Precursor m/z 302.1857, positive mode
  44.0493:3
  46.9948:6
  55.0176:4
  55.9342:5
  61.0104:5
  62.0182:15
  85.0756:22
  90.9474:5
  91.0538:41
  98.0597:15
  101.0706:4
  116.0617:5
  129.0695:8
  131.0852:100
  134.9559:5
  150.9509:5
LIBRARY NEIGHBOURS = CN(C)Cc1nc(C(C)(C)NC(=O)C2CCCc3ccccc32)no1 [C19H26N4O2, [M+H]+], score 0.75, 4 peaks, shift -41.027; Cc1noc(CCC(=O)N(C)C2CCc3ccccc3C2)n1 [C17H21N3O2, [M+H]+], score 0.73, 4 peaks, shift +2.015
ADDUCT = [M+H]+
CANDIDATE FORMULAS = C12H24ClN7 (+0.8 ppm), C17H23N3O2 (-2.0 ppm), C12H23F4N3O (+2.3 ppm), C9H25ClFN7O (-3.0 ppm), C10H23N9S (-4.3 ppm); 8 CHNOPSFCl formulas within 5 ppm
FORMULA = C17H23N3O2
DIAGNOSTIC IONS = 91.0538 = benzyl/tropylium
SMILES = O=C1CCN(CC(=O)NC2CCCc3ccccc32)CCN1
INSTRUMENT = Orbitrap ID-X
COLLISION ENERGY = NCE 60%
